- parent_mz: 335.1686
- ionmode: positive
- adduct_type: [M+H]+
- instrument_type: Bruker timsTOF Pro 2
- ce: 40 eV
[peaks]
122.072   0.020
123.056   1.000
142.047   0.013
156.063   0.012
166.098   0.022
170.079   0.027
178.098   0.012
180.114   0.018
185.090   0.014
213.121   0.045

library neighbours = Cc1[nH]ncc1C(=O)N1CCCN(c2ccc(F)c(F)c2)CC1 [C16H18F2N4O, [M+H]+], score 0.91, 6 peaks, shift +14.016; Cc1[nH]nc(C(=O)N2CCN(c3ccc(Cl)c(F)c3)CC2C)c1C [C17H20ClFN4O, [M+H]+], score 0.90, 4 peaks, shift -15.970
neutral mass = 334.1605
formula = C17H20F2N4O
fragments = 213.121 C11H15F2N2+; 123.056 C6H7N2O+
smiles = Cc1[nH]nc(C(=O)N2CCCN(c3ccc(F)c(F)c3)CC2)c1C
